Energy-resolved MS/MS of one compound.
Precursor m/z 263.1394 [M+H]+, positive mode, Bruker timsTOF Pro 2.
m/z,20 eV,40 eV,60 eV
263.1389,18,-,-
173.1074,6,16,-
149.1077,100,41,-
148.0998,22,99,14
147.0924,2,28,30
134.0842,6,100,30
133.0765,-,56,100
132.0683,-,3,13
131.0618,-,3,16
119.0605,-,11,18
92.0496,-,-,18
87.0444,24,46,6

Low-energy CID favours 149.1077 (C9H13N2+), whereas high-energy CID favours 133.0765 (C8H9N2+).
1. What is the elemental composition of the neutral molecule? C14H18N2O3
2. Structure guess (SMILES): CN1CCN(C(=O)C2COCCO2)c2ccccc21
3. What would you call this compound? 1-(1,4-dioxane-2-carbonyl)-4-methyl-1,2,3,4-tetrahydroquinoxaline
